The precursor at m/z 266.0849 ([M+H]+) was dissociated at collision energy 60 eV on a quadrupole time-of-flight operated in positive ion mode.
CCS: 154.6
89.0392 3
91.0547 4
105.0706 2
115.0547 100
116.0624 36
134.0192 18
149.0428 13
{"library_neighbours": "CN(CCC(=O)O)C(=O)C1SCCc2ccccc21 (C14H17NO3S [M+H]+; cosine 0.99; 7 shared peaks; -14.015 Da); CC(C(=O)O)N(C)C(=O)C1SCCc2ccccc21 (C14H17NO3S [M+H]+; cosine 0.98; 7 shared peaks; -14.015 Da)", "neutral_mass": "265.0773", "candidate_formulas": "C13H15NO3S (+1.4 ppm), C8H15F4NO2S (+6.3 ppm), C5H14ClF2N5O3 (+8.7 ppm); 20 CHNOPSFCl formulas within 10 ppm", "formula": "C13H15NO3S", "diagnostic_ions": "91.0547 = benzyl/tropylium", "smiles": "CC(NC(=O)C1SCCc2ccccc21)C(=O)O"}
